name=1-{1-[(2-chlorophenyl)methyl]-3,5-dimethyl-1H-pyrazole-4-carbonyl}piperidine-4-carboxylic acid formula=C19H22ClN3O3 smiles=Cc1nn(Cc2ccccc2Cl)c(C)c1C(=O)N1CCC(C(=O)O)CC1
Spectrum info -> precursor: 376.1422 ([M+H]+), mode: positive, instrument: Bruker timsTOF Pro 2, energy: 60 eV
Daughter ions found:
| 89.040 | 101 |
| 99.000 | 59 |
| 125.016 | 999 |
